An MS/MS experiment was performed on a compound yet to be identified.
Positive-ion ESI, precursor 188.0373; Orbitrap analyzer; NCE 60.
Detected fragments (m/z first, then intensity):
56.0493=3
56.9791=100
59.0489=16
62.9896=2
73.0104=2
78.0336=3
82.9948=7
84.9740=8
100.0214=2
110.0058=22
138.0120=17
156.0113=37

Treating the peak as [M+H]+ leaves a neutral of 188.0373 - 1.0073 = 187.0300 Da.
5 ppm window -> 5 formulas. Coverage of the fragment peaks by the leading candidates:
C7H9NO3S -1.6 ppm, 92%
C5H3F2N5O -2.9 ppm, 18%
C4H7F2NO5 +4.2 ppm, 16%
Anyone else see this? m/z 110.0058 fits C5H4NS+ from C7H9NO3S but nothing from C5H3F2N5O.
Most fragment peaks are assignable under C7H9NO3S, so it is kept (-1.6 ppm, RDBE 4).
Interpreting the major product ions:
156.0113 C6H6NO2S+, loss of methanol (CH4O)
110.0058 C5H4NS+, loss of C2H6O3
59.0489 C3H7O+, loss of C4H3NO2S
Suggested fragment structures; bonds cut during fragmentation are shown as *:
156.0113 *C(C)c1nc(C(=O)O)cs1
110.0058 *c1csc(C(*)C)n1
59.0489 *C(C)OC
Compound: COC(C)c1nc(C(=O)O)cs1; Formula: C7H9NO3S
